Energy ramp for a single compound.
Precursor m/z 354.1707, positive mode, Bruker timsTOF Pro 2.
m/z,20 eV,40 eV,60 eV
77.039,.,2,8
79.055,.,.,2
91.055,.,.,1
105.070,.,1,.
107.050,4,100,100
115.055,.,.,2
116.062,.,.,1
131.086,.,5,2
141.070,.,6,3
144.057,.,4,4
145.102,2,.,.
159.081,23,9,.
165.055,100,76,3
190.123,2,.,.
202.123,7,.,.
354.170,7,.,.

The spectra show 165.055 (C9H9O3+) as the strongest signal at low energy, with 107.050 (C7H7O+) taking its place at high energy.
1. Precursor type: [M+H]+
2. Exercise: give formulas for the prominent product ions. 165.055 C9H9O3+, 159.081 C11H11O+, 107.050 C7H7O+
3. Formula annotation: C21H23NO4
4. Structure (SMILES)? Cc1ccccc1C1CC1C(=O)N(C)Cc1ccc(OCC(=O)O)cc1
